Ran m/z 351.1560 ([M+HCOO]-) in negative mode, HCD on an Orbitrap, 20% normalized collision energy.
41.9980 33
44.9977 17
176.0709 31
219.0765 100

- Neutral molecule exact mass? 306.1580
- Best-fit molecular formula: C16H22N2O4
- Annotate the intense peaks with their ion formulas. 219.0765 C11H11N2O3-, 176.0709 C10H10NO2-, 44.9977 CHO2-, 41.9980 CNO-
- Does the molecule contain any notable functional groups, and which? amide; alcohol; carbamate; benzene ring
- SMILES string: NC(=O)C(O)C(Cc1ccccc1)NC(=O)OC1CCCC1
